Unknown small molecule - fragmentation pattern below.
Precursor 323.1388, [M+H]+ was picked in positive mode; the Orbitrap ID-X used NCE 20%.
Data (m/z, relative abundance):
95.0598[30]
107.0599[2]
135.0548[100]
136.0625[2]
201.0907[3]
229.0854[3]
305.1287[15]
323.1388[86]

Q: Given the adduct [M+H]+, what is the neutral mass? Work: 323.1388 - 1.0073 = 322.1315 Da.
24 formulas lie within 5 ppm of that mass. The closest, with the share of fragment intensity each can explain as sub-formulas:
C9H16F2N8O3 +0.6 ppm, 100%
C19H18N2O3 -0.7 ppm, 100%
C10H20FN6O3P -1.0 ppm, 100%
C12H18N8OS -2.8 ppm, 100%
C16H19FN2O4 -4.2 ppm, 100%
Tied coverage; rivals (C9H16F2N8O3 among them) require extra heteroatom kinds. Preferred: C19H18N2O3, -0.7 ppm, RDBE 12.
Product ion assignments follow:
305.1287 C19H17N2O2+, loss of water (H2O)
201.0907 C13H13O2+, loss of C6H6N2O
135.0548 C7H7N2O+, loss of C12H12O2
95.0598 C5H7N2+, loss of C14H12O3
Annotation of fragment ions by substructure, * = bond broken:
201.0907 *COc1ccc2oc3c(c2c1)CCCC3
135.0548 *CC(=O)Nc1ccccn1
95.0598 *Nc1ccccn1
Candidate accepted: O=C(COc1ccc2oc3c(c2c1)CCCC3)Nc1ccccn1, C19H18N2O3.
